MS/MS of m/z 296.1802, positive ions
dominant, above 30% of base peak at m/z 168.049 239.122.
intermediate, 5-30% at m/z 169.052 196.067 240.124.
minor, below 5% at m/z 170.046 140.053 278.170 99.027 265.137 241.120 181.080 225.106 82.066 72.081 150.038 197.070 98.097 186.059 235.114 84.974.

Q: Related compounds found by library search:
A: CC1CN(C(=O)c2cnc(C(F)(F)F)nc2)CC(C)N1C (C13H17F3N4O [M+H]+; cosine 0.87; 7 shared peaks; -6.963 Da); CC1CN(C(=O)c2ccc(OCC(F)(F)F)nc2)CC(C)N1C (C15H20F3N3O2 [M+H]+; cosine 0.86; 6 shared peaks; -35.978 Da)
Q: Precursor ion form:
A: [M+H]+
Q: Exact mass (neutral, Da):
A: 295.1718
Q: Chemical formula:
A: C15H25N3OS
Q: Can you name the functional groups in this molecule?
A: amide, tertiary amine, piperazine, thiazole
Q: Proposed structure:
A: CC(C)Cc1nc(C(=O)N2CC(C)N(C)C(C)C2)cs1
Q: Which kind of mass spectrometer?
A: Bruker timsTOF Pro 2
Q: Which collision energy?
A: 40 eV
Q: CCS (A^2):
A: 173.0
